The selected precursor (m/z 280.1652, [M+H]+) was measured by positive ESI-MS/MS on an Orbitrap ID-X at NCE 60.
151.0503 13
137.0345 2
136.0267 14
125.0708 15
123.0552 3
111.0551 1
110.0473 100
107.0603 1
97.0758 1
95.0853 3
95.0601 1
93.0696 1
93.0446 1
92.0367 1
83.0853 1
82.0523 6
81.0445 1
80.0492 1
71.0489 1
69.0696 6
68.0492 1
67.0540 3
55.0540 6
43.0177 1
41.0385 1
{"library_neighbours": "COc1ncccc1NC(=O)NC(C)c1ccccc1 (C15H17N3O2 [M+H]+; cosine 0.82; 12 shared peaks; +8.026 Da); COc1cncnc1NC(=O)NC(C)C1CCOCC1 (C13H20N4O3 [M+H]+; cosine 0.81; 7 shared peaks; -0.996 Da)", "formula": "C14H21N3O3", "fragments": "151.0503 C7H7N2O2+; 136.0267 C6H4N2O2+; 125.0708 C6H9N2O+; 110.0473 C5H6N2O+; 82.0523 C4H6N2+; 69.0696 C5H9+; 67.0540 C5H7+; 55.0540 C4H7+", "smiles": "C1CC(CC)(NC(=O)Nc2cccnc2OC)CCO1"}
